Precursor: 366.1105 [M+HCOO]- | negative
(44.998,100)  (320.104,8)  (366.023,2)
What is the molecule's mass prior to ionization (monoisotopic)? 321.1123. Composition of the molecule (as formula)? C13H18F3N3OS. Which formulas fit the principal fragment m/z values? 320.104 C13H17F3N3OS-. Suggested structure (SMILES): C1CN(c2nc(C(F)(F)F)cs2)CC1C(=O)NC(C)(C)C. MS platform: Orbitrap ID-X. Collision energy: 20% (normalized).
